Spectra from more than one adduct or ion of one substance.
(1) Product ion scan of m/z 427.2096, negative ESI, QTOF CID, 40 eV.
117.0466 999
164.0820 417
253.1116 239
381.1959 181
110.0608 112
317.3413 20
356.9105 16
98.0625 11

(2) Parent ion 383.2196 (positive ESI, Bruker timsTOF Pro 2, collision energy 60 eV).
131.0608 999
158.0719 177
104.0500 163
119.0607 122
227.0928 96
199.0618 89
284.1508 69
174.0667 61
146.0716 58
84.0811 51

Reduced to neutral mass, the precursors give 382.2114 from 427.2096 as [M+HCOO]-, 382.2123 from 383.2196 as [M+H]+.
Formula: C20H26N6O2
Fragments: from the [M+H]+ precursor, 284.1508 C15H18N5O+, 227.0928 C12H11N4O+, 199.0618 C10H7N4O+, 131.0608 C8H7N2+, 119.0607 C7H7N2+
Smiles: CC(C)CNC(=O)N1CCCC(c2nc(Cn3cnc4ccccc43)no2)C1
